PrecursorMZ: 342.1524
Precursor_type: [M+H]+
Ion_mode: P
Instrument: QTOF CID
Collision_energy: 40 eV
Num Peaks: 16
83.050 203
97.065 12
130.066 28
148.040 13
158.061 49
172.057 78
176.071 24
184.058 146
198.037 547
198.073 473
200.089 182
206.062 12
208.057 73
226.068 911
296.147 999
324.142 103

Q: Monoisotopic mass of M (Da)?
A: 341.1439
Q: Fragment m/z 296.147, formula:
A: C16H20F2NO2+
Q: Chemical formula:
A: C17H21F2NO4
Q: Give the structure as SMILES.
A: CC(C)(CC(=O)O)CC(=O)N1CCCc2cc(OC(F)F)ccc21
